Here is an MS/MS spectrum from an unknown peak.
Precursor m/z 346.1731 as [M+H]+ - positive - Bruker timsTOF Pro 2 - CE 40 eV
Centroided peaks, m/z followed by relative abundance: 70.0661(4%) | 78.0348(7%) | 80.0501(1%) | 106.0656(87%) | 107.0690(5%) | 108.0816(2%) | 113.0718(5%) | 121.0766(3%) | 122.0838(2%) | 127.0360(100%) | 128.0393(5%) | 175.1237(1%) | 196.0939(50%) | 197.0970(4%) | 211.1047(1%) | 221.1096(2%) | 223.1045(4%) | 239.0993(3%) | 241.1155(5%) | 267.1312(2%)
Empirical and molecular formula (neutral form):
C19H21F2N3O
Putative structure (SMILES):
CC(NC1CCCN(Cc2ccc(F)cc2F)C1=O)c1ccccn1
